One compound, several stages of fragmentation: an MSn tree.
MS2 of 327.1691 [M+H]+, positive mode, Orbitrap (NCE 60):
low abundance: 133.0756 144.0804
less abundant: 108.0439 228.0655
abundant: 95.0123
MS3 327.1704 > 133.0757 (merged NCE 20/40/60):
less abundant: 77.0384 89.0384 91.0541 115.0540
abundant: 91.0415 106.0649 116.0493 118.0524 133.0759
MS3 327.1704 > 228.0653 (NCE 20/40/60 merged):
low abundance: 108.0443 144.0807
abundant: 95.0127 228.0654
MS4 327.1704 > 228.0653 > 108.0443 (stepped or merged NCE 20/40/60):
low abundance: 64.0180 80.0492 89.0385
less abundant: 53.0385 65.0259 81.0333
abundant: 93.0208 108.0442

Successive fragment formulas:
C19H23N2O3+ -(C11H14O3)-> C8H9N2+
C19H23N2O3+ -(C6H13N)-> C13H10NO3+ -(C7H4O2)-> C6H6NO+
Chemical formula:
C19H22N2O3
Structural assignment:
CN(C(=O)c1ccco1)c1ccccc1C(=O)NC1CCCCC1
